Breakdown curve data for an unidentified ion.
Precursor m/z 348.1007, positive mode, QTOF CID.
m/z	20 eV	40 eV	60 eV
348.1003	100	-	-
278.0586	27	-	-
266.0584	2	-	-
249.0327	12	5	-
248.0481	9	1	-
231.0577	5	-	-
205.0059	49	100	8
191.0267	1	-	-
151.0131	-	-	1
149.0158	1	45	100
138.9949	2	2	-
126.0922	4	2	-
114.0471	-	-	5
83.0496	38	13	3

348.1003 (C18H19ClNO4+) is most intense at low collision energy but is overtaken by 149.0158 (C9H6Cl+) at high collision energy.
How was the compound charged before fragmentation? [M+H]+
Assign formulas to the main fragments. 278.0586 C14H13ClNO3+; 249.0327 C13H10ClO3+; 205.0059 C11H6ClO2+; 149.0158 C9H6Cl+; 83.0496 C5H7O+
Q: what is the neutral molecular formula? C18H18ClNO4
Inferred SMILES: N1(C(=O)c2ccc(-c3ccccc3Cl)o2)CCOC2(CCOC2)C1
